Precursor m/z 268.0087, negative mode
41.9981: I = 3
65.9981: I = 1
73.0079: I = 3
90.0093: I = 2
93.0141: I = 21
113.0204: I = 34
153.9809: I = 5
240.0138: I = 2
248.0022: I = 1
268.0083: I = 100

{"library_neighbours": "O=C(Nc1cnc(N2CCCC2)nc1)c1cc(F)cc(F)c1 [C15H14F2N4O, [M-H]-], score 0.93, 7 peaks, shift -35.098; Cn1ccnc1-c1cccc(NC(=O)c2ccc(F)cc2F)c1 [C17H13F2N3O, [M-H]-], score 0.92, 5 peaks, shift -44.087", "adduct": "[M-H]-", "candidate_formulas": "C9H10F3NOS2 (+1.4 ppm), C10H6F2N3O2P (-2.2 ppm), C11H6ClF2N3O (-2.9 ppm), C8H9F2NO5S (-3.6 ppm), C6H12ClN5OS2 (-4.5 ppm); 19 CHNOPSFCl formulas within 5 ppm", "formula": "C11H6ClF2N3O", "fragments": "153.9809 C5HClN3O-; 113.0204 C6H3F2-; 93.0141 C6H2F-; 41.9981 CNO-", "smiles": "O=C(Nc1cnc(Cl)nc1)c1ccc(F)c(F)c1", "instrument": "Orbitrap ID-X", "collision_energy": "merged NCE 20/45/60"}
